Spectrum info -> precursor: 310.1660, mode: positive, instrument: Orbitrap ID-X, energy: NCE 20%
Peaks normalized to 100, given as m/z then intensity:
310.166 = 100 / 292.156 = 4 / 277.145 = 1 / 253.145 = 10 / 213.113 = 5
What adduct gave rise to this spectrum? [M+H]+. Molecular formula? C17H19N5O. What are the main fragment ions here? 292.156 C17H18N5+; 253.145 C15H17N4+; 213.113 C12H13N4+. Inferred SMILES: CC1=NOC(CNc2nc(-c3cccnc3)nc3c2CCC3)C1.
